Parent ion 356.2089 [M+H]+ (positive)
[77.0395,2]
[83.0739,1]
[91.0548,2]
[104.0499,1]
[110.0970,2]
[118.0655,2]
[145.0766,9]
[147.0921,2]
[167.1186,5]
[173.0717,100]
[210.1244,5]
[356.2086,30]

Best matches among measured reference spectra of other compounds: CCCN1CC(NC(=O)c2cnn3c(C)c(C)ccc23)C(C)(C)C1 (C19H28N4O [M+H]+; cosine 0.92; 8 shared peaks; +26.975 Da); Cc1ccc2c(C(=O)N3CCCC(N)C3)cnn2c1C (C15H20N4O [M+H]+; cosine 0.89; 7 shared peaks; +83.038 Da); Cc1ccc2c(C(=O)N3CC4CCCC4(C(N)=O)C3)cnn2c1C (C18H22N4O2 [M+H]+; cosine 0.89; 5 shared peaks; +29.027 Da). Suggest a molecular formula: C19H25N5O2. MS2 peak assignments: 210.1244 C10H16N3O2+, 173.0717 C10H9N2O+, 145.0766 C9H9N2+. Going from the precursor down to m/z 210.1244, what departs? C9H10N2. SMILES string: Cc1ccc2c(C(=O)NC3(C)CCN(C4CCNC4=O)C3)cnn2c1C. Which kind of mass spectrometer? Bruker timsTOF Pro 2. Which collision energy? 20/40/60 eV combined. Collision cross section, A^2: 191.3.
